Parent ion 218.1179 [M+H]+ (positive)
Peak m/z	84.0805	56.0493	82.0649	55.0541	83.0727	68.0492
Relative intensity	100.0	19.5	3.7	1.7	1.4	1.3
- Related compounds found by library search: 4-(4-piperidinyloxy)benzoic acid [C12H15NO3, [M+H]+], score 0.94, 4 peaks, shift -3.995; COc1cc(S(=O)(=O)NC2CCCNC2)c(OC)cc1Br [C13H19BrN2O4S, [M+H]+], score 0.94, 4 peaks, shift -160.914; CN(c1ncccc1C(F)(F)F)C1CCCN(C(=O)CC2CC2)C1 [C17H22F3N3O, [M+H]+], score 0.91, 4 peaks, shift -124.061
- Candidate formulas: C6H15N7S (-1.6 ppm), C13H15NO2 (+1.6 ppm), C10H16FNO3 (-3.7 ppm)
- What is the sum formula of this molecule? C13H15NO2
- Exercise: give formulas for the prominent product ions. 84.0805 C5H10N+; 82.0649 C5H8N+; 56.0493 C3H6N+
- Which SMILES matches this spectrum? O=C1C=C2C=CC3CC2(O1)C1CCCCN31
- List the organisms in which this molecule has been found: Flueggea suffruticosa, Flueggea virosa, Margaritaria indica, Margaritaria discoidea
- Instrument: Orbitrap ID-X
- Which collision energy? NCE 60
